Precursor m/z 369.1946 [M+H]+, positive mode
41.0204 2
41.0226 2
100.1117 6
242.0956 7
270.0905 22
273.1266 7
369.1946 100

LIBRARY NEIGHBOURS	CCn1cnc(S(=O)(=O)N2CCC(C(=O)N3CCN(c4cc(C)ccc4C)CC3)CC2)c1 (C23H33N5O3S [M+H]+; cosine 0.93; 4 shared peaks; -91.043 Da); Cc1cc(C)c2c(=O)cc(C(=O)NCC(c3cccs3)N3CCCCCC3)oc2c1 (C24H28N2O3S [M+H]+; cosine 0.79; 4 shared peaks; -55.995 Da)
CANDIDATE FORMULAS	C17H28N4O3S (-2.4 ppm), C13H24N10OS (+4.9 ppm), C17H26ClFN6 (-5.0 ppm); 28 CHNOPSFCl formulas within 5 ppm
FORMULA	C17H28N4O3S
GROUPS	amide; sulfonamide; piperidine; imidazole
SMILES	N1(C(=O)C2CCN(S(=O)(=O)c3cn(CC)cn3)CC2)CCC(C)CC1
INSTRUMENT	Orbitrap ID-X
COLLISION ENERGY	20% (normalized)
